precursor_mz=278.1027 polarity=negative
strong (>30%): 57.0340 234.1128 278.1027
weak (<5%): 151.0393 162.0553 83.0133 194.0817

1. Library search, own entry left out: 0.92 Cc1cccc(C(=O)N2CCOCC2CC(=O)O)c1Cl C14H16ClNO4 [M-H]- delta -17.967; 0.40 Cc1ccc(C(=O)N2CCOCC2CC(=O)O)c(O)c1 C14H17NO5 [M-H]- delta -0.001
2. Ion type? [M-H]-
3. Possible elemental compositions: C8H18N5O4P (+1.2 ppm), C12H19F2NO2S (-1.7 ppm), C9H17F4NO4 (+2.2 ppm), C14H17NO5 (-2.5 ppm), C10H13F4N5 (-2.6 ppm); 7 CHNOPSFCl formulas within 5 ppm
4. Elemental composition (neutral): C14H17NO5
5. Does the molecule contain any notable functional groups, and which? carboxylic acid, amide, methoxy, benzene ring, morpholine
6. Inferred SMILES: COc1ccccc1C(=O)N1CCOCC1CC(=O)O
7. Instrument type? Orbitrap ID-X
8. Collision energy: 20% (normalized)
